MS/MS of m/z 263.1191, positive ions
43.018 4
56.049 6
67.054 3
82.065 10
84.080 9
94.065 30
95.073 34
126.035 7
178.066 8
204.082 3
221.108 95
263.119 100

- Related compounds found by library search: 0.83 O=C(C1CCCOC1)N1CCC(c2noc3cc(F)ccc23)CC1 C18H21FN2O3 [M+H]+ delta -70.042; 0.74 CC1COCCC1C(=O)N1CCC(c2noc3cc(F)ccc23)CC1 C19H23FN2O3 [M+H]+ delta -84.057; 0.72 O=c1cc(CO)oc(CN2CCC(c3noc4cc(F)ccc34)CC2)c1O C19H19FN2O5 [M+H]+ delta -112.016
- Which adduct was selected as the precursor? [M+H]+
- What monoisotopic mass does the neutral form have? 262.1118
- Write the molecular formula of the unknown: C14H15FN2O2
- Which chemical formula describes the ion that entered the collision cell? C14H16FN2O2+
- Substructure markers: 84.080 = tetrahydropyridinium (piperidine type)
- How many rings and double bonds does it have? 8
- Structure, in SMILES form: CC(=O)N1CCC(c2noc3ccc(F)cc23)CC1
- Instrument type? Orbitrap ID-X
- Collision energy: merged NCE 20/30/60
